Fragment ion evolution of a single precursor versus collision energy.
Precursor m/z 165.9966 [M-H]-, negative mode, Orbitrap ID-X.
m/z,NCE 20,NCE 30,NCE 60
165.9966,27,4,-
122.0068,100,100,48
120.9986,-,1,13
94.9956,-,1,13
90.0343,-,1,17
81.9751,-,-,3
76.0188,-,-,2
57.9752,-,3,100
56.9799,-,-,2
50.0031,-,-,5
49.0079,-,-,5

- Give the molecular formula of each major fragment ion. 122.0068 C6H4NS-; 120.9986 C6H3NS-
- Based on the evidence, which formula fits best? C7H5NO2S
- Translate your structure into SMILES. O=C(O)c1cc2ccsc2[nH]1
